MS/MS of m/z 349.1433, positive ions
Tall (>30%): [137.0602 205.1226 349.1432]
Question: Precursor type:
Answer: [M+H]+
Question: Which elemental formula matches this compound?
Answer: C17H21ClN4O2
Question: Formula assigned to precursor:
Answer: C17H22ClN4O2+
Question: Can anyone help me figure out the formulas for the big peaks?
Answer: 205.1226 C13H17O2+; 137.0602 C8H9O2+
Question: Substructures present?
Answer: methoxy, benzene ring, pyrimidine, aryl chloride
Question: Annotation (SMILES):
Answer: COc1ccc(CNc2ncnc(N)c2Cl)c(OC2CCCC2)c1
Question: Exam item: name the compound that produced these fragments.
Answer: 5-chloro-N4-{[2-(cyclopentyloxy)-4-methoxyphenyl]methyl}pyrimidine-4,6-diamine
Question: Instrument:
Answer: Bruker timsTOF Pro 2
Question: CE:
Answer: 20 eV
Question: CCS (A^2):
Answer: 188.1
